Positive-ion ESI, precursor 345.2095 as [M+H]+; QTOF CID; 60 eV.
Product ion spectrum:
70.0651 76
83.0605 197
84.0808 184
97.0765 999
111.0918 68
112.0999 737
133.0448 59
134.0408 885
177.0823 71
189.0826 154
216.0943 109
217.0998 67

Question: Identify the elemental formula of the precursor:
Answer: C19H26FN4O+
Question: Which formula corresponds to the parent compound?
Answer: C19H25FN4O
Question: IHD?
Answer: 9
Question: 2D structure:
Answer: CC(C(=O)N1CCCC1)N1CCN(Cc2cc(F)ccc2C#N)CC1
